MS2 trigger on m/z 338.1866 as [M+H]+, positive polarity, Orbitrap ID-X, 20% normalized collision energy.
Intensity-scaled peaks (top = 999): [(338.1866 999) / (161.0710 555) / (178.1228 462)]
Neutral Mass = 337.1790
Formula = C20H23N3O2
Smiles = c12cc(OC)ccc1CCN(C(=O)Nc1ccc3c(n1)CCC3)CC2
